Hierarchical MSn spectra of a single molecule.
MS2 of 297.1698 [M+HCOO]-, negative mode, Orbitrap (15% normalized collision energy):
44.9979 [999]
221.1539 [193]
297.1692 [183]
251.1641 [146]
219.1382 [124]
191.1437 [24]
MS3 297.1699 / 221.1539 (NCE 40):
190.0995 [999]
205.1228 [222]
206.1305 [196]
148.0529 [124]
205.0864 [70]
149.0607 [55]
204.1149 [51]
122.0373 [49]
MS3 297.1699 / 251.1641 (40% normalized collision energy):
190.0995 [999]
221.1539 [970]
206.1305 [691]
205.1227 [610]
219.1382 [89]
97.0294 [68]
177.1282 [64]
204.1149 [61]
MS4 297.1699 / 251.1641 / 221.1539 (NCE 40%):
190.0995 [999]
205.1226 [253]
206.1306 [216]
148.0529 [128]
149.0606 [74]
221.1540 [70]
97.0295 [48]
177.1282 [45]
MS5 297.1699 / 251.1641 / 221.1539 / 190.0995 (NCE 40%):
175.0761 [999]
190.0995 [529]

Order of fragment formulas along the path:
C16H25O5-, minus C2H4O3 gives C14H21O2-
C16H25O5-, minus CH2O2 gives C15H23O3-, minus CH2O gives C14H21O2-, minus C2H7 gives C12H14O2-
Elemental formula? C15H24O3. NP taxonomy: Terpenoids > Sesquiterpenoids. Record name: 9alpha,11-Dihydroxydrim-7-en-6-one. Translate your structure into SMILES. CC1=CC(=O)C2C(C)(C)CCCC2(C)C1(O)CO. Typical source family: Trichocomaceae.
